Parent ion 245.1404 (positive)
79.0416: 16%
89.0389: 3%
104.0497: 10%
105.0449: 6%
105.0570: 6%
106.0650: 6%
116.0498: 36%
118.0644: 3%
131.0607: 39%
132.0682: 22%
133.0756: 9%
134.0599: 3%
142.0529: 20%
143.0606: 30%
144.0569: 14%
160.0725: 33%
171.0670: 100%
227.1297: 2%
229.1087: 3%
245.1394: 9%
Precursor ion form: [M+H]+
What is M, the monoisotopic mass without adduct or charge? 244.1324
Formulas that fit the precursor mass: C5H18ClFN8 (+1.7 ppm), C13H16N4O (+2.9 ppm), C12H21ClN2O (-4.6 ppm), C12H20O5 (+8.4 ppm); 9 CHNOPSFCl formulas within 10 ppm
Which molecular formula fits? C13H16N4O
Top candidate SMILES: CC(C)(C)C(=O)Nc1cc(-c2ccncc2)n[nH]1
Which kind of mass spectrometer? Bruker timsTOF Pro 2
CE: 40 eV
CCS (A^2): 164.7
